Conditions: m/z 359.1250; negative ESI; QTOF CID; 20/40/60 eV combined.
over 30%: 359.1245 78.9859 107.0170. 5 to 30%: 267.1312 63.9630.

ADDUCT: [M-H]-
FORMULA: C16H22F2N2O3S
NAME: N-{1-[(3,4-difluorophenyl)methyl]piperidin-4-yl}-2-(ethanesulfonyl)acetamide
SMILES: CCS(=O)(=O)CC(=O)NC1CCN(Cc2ccc(F)c(F)c2)CC1
